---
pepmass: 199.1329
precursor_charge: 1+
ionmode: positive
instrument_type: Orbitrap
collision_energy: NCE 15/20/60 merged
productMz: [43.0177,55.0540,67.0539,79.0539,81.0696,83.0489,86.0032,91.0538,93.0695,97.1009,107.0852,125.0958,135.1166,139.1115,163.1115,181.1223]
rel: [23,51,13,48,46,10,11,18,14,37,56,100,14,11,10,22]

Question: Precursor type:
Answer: [M+H-H2O]+
Question: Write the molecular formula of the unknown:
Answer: C11H20O4
Question: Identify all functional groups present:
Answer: carboxylic acid; alcohol
Question: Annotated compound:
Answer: Homononactinic acid
Question: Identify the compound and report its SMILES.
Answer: CCC(O)CC1CCC(C(C)C(=O)O)O1
